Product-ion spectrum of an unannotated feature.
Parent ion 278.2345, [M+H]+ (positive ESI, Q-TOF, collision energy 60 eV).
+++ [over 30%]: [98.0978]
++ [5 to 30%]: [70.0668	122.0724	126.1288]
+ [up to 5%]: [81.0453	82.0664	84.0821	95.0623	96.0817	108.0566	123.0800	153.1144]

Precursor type [M+H]+; M(neutral) = 278.2345 - 1.0073 = 277.2272 Da.
Of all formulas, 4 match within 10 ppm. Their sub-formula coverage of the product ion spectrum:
C12H28FN5O -2.0 ppm, 67%
C15H27N5 +2.1 ppm, 88%
C14H32ClN3 -4.5 ppm, 0%
We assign C15H27N5, which fits the MS/MS peaks best (+2.1 ppm; RDBE = 5).
So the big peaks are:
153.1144 C7H13N4+, loss of C8H15N
126.1288 C8H16N+, loss of C7H12N4
123.0800 C6H9N3+, loss of C9H19N2
122.0724 C6H8N3+, loss of C9H20N2
108.0566 C5H6N3+, loss of C10H22N2
98.0978 C6H12N+, loss of C9H16N4
96.0817 C6H10N+, loss of C9H18N4
82.0664 C5H8N+, loss of C10H20N4
70.0668 C4H8N+, loss of C11H20N4
Possible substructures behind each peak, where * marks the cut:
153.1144 *N(C)c1ccnc(N(C)C)n1
126.1288 *CCC1CCCCN1C
123.0800 *c1ccnc(N(C)C)n1
122.0724 *c1ccnc(N(C)C)n1
What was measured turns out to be CN(C)c1nccc(N(C)CCC2CCCCN2C)n1, i.e. C15H27N5.
